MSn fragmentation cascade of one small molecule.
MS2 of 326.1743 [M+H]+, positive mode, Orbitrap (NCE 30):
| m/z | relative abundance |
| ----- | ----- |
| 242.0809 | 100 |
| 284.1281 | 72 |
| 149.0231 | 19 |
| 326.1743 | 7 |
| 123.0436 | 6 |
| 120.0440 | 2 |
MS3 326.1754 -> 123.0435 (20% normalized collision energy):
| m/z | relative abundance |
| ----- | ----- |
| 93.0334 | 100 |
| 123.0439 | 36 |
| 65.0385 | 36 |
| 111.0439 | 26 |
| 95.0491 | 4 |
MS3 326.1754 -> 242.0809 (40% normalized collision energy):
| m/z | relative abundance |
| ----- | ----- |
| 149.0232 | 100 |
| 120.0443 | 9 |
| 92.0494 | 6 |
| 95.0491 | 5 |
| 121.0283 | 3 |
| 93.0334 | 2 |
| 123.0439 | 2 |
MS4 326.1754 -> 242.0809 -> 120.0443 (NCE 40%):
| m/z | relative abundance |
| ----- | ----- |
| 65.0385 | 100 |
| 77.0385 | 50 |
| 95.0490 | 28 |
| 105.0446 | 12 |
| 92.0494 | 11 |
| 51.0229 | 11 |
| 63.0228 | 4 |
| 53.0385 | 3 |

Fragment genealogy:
C20H24NO3+ -(C13H17NO)-> C7H7O2+
C20H24NO3+ -(C6H12)-> C14H12NO3+ -(C7H6O2)-> C7H6NO+
State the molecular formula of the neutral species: C20H23NO3. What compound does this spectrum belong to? N-(2,6-diisopropylphenyl)-1,3-benzodioxole-5-carboxamide. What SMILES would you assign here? CC(C)c1cccc(C(C)C)c1NC(=O)c1ccc2c(c1)OCO2.
